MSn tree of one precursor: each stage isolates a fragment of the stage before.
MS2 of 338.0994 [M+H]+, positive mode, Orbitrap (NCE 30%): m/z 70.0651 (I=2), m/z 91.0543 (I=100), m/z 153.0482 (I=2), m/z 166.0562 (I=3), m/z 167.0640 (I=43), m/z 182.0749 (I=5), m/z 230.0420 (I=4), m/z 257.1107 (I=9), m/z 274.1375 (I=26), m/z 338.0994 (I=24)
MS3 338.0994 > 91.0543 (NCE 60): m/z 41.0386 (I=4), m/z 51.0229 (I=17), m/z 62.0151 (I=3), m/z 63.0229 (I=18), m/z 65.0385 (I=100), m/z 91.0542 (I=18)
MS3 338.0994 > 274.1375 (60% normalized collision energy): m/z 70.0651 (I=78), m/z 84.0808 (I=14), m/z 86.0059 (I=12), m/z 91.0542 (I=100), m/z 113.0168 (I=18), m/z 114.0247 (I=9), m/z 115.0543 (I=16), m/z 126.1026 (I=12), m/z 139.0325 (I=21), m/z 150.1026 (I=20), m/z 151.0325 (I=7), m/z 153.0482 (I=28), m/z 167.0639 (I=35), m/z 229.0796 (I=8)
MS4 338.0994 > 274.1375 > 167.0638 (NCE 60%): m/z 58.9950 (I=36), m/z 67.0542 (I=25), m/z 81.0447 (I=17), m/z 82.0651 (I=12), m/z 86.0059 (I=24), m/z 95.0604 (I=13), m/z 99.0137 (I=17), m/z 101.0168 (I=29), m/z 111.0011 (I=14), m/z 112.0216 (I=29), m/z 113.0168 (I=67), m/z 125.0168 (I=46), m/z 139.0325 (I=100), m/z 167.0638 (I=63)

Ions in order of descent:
C15H20N3O2S2+ -(C8H13N3O2S2)-> C7H7+
Question: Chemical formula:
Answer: C15H19N3O2S2
Question: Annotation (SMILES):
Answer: O=S(=O)(Cc1ccccc1)NCC1CCCN1c1nccs1
